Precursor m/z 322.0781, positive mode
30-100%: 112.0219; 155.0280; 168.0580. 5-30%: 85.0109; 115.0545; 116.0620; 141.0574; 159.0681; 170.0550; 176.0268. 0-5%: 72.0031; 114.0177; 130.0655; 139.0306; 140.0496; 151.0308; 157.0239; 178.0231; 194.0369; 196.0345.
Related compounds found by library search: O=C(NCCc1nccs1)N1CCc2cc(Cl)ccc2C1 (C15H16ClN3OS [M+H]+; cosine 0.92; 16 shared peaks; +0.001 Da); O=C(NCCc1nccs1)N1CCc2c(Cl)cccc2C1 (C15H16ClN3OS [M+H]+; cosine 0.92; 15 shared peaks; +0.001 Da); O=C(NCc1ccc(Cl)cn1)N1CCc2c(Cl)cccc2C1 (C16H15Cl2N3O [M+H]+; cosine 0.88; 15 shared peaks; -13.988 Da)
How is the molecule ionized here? [M+H]+
What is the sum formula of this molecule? C15H16ClN3OS
Precursor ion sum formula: C15H17ClN3OS+
What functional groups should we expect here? urea, benzene ring, thiazole, aryl chloride
Canonical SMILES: Clc1ccc2c(c1)CCN(C(=O)NCc1ncc(C)s1)C2
Instrument: Bruker timsTOF Pro 2
Which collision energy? 20/40/60 eV combined
Collision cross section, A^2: 177.7
